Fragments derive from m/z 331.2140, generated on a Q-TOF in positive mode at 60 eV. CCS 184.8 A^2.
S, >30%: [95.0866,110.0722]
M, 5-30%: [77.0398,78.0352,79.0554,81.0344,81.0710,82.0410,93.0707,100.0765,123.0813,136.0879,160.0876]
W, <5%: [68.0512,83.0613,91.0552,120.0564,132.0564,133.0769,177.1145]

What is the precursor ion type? [M+H]+. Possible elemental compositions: C18H26N4O2 (+3.5 ppm), C15H30N4O2S (-6.7 ppm), C15H27F5N2 (-8.2 ppm); 19 CHNOPSFCl formulas within 10 ppm. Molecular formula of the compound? C18H26N4O2. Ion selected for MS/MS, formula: C18H27N4O2+. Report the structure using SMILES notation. COC1CC(c2nc(C3CC3)n[nH]2)N(C(=O)C=C2CCCCC2)C1.
